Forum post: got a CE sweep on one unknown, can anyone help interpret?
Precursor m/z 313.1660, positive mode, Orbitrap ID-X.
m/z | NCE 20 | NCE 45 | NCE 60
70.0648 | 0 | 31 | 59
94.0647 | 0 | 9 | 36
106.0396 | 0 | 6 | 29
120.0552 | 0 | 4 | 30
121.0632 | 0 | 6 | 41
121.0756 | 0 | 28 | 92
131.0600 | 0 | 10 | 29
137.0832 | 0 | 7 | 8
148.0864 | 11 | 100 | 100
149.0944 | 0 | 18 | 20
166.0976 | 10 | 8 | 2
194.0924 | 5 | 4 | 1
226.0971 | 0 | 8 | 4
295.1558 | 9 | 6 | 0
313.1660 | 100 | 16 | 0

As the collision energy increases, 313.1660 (C17H21N4O2+) gives way to 148.0864 (C8H10N3+) as the dominant ion.
ADDUCT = [M+H]+
FORMULA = C17H20N4O2
SMILES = CCOc1ccc(NC(=O)c2cncc(N3CCCC3)n2)cc1
